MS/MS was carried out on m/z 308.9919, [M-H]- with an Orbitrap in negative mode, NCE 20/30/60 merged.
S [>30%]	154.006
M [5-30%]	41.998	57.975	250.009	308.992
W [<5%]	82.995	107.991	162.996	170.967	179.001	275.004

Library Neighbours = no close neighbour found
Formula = C13H11ClN2OS2
Fragments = 154.006 C7H5ClNO-; 57.975 CNS-; 41.998 CNO-
Rdbe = 9
Groups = amide, benzene ring, thiophene, aryl chloride
Smiles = O=C(NC(=S)NCc1cccs1)c1ccc(Cl)cc1
